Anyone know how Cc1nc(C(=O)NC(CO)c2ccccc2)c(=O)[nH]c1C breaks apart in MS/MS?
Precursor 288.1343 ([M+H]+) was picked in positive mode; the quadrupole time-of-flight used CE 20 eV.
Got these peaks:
[103.0543,4%]
[120.0819,18%]
[121.0654,13%]
[123.0562,7%]
[150.0674,13%]
[151.0511,80%]
[168.0777,100%]
[270.1233,35%]
[288.1350,15%]
